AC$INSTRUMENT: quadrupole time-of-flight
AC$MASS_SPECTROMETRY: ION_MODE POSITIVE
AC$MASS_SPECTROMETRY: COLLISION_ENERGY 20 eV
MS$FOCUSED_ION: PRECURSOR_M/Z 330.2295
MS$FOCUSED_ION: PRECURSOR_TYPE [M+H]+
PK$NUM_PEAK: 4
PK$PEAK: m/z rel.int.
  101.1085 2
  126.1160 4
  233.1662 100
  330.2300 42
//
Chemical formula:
C18H27N5O
Precursor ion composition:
C18H28N5O+
Name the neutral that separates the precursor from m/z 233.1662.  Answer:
C4H7N3
Rings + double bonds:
8
Which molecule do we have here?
1-[(4,5-dimethyl-4H-1,2,4-triazol-3-yl)methyl]-4-[2-(2-methylphenoxy)ethyl]piperazine
Structure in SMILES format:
Cc1ccccc1OCCN1CCN(Cc2nnc(C)n2C)CC1
